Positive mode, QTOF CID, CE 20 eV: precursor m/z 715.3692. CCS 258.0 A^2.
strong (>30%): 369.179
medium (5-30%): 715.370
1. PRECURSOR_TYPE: [2M+Na]+
2. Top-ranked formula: C19H26N2O4
3. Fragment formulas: 369.179 C19H26N2NaO4+
